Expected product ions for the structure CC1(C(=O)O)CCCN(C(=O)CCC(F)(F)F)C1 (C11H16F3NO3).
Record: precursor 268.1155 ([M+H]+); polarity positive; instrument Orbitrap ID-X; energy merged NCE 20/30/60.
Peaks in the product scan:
major (over 30%) | 98.0961; 222.1100
moderate (5 to 30%) | 70.0648; 77.0194; 268.1156
minor (up to 5%) | 69.0696; 125.0206; 250.1048
